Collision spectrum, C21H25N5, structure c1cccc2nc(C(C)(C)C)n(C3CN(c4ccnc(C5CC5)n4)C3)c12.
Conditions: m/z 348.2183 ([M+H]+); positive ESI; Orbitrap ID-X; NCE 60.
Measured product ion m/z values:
strong (> 30 %):
119.0600	148.0865
medium (5–30 %):
54.0335	81.0443	82.0647	131.0600	157.0755	174.1023
weak (≤ 5 %):
80.0490	92.0490	107.0600	121.0758	133.0630	136.0866	147.0912	158.0708	201.1384	348.2177
